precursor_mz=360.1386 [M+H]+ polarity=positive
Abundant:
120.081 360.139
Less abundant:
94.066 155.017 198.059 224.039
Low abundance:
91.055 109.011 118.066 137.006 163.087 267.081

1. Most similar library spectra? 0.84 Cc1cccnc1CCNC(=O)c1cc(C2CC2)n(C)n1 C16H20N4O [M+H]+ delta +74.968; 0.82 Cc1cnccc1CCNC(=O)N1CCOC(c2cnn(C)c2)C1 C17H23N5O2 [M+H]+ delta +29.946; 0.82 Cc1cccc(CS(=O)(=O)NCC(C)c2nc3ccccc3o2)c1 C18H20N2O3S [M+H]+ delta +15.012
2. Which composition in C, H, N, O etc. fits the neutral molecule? C18H21N3O3S
3. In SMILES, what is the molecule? CC(Cc1ccncc1)NC(=O)N1CCS(=O)(=O)c2ccccc2C1
4. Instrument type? Bruker timsTOF Pro 2
5. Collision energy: 20/40/60 eV combined
6. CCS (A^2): 178.0
